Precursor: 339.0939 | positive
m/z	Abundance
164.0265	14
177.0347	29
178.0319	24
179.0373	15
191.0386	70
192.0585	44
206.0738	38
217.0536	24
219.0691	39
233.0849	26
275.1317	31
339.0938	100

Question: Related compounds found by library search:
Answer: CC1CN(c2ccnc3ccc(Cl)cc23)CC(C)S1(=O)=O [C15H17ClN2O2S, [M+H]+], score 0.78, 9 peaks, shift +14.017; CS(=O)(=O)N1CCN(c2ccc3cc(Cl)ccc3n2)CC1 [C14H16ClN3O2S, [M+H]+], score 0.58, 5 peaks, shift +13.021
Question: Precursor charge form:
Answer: [M+H]+
Question: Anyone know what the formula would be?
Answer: C16H19ClN2O2S
Question: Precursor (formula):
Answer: C16H20ClN2O2S+
Question: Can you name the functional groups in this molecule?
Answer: sulfone; benzene ring; pyridine; aryl chloride
Question: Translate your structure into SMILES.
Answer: CCC1CN(c2ccnc3ccc(Cl)cc23)CC(C)S1(=O)=O
Question: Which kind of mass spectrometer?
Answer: Bruker timsTOF Pro 2
Question: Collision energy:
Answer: 40 eV
Question: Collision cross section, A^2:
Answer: 176.0
